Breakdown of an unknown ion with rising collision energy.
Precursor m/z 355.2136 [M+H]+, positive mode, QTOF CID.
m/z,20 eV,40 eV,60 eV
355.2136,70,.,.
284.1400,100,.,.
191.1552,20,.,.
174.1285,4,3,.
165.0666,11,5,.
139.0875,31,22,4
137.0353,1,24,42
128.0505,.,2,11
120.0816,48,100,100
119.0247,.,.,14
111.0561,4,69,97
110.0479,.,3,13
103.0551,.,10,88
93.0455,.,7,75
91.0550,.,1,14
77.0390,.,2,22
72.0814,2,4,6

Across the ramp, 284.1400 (C16H18N3O2+) is the base peak at the low end and 120.0816 (C8H10N+) at the high end.
1. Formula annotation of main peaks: 284.1400 C16H18N3O2+, 191.1552 C12H19N2+, 165.0666 C8H9N2O2+, 139.0875 C7H11N2O+, 137.0353 C6H5N2O2+, 128.0505 C9H6N+, 120.0816 C8H10N+, 119.0247 C6H3N2O+
2. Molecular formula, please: C20H26N4O2
3. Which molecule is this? 3-(2-ethoxypyridin-3-yl)-1-[2-phenyl-2-(pyrrolidin-1-yl)ethyl]urea
4. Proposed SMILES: CCOc1ncccc1NC(=O)NCC(c1ccccc1)N1CCCC1
